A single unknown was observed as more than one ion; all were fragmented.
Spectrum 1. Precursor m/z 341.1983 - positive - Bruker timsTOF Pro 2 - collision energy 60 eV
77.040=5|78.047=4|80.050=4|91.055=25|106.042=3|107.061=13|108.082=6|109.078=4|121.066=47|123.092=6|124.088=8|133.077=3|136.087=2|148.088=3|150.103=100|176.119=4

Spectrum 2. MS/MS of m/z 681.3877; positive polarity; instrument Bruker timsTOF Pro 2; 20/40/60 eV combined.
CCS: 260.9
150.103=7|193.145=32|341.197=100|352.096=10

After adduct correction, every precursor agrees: 340.1910 from 341.1983 as [M+H]+, 340.1902 from 681.3877 as [2M+H]+.
{"formula": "C19H24N4O2", "fragments": "from the [2M+H]+ precursor, 341.197 C19H25N4O2+, 193.145 C10H17N4+, 150.103 C8H12N3+", "smiles": "C(C(=O)N1CCN(c2ncc(C)c(C)n2)CC1)c1cccc(OC)c1"}
